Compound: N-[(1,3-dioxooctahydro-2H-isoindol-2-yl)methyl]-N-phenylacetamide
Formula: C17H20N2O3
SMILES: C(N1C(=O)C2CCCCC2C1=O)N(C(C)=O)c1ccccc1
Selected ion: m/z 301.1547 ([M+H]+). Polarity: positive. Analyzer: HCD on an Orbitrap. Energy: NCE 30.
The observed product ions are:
184.0971 <2%>; 166.0864 <8%> = C9H12NO2+; 154.0862 <42%> = C8H12NO2+; 148.0757 <6%> = C9H10NO+; 106.0650 <100%> = C7H8N+
